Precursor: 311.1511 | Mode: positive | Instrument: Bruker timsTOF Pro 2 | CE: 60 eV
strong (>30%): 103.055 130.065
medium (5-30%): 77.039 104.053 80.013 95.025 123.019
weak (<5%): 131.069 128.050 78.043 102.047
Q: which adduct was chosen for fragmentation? [M+H]+. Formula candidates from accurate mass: C17H18N4O2 (+2.7 ppm), C12H19ClN8 (+5.5 ppm), C16H22O6 (+7.0 ppm), C10H23FN6S2 (+9.2 ppm), C14H19F5N2 (-9.7 ppm); 32 CHNOPSFCl formulas within 10 ppm. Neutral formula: C17H18N4O2. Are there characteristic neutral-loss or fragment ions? 77.039 = phenyl. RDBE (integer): 11. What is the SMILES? CCCn1nc(C(=O)NC(C)c2ccc(C#N)cc2)ccc1=O. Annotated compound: N-[1-(4-cyanophenyl)ethyl]-6-oxo-1-propyl-1,6-dihydropyridazine-3-carboxamide.
